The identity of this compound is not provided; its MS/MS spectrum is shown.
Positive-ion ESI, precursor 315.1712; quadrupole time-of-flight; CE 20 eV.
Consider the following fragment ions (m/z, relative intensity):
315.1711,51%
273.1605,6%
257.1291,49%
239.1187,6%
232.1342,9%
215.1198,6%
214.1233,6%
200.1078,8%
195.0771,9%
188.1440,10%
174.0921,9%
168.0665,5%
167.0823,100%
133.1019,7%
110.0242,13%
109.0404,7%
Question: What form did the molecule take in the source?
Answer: [M+H]+
Question: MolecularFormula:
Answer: C18H22N2O3
Question: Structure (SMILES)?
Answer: o1nc(C(=O)N2CC(c3cc(C)ccc3C)OCC2C)cc1C
Question: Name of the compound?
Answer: 2-(2,5-dimethylphenyl)-5-methyl-4-(5-methyl-1,2-oxazole-3-carbonyl)morpholine
